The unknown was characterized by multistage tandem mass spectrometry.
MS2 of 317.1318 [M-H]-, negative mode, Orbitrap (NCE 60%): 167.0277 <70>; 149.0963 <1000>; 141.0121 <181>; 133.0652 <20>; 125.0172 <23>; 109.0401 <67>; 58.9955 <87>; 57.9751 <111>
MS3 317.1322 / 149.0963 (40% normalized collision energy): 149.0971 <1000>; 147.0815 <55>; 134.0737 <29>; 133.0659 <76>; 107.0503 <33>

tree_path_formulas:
C17H21N2O2S-, minus C7H8N2OS gives C10H13O-
1. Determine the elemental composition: C17H22N2O2S
2. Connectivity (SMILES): Cc1ccc(C(C)C)c(OCCSc2nc(=O)cc(C)[nH]2)c1
